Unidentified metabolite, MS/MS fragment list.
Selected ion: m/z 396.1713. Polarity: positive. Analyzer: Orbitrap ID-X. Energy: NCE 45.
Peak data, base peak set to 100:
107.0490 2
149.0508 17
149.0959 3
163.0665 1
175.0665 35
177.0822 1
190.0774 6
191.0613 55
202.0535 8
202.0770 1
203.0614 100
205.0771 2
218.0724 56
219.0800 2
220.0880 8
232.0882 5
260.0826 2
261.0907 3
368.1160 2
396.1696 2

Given [M+H]+, one obtains M = 396.1713 - 1.0073 = 395.1640 Da.
Taking C22H22FN3O3 from the 49 candidates at 5 ppm (-1.3 ppm error, RDBE 13).
Fragment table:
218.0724 C11H9FN3O+, loss of C11H14O2
203.0614 C11H8FN2O+, loss of C11H15NO2
191.0613 C10H8FN2O+, loss of C12H15NO2
175.0665 C10H8FN2+, loss of C12H15NO3
149.0508 C8H6FN2+, loss of C14H17NO3
Formula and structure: C22H22FN3O3; CC(C)c1ccc(OCC(=O)N2CCc3nc4ccc(F)cn4c(=O)c3C2)cc1
